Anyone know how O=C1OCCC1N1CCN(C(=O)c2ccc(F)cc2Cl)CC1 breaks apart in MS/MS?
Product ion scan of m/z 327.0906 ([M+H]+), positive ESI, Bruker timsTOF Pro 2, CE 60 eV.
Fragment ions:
128.9907 100
156.9856 66
108.9843 16
74.0156 5
93.0140 3
94.0214 2
CCS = 174.3
